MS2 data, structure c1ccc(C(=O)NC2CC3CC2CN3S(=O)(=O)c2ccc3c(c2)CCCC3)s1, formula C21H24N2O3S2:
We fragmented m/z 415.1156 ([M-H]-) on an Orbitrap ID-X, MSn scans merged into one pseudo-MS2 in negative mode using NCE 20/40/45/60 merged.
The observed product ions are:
63.9624 / 0.10 [O2S-]
82.9954 / 1.00 [C4H3S-]
129.0710 / 0.03 [C10H9-]
193.0326 / 0.22 [C10H9O2S-]
194.0403 / 0.15 [C10H10O2S-]
195.0482 / 0.05 [C10H11O2S-]
210.0585 / 0.03 [C10H12NO2S-]
331.1110 / 0.04 [C17H19N2O3S-]
415.1156 / 0.39 [C21H23N2O3S2-]
